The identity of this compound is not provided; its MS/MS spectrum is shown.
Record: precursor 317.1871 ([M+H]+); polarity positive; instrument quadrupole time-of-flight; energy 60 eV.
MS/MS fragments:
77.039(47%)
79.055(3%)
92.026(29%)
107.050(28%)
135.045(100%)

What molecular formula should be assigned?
C18H24N2O3
Report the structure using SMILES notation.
COc1ccc(C(=O)NCC(=O)NCCC2=CCCCC2)cc1
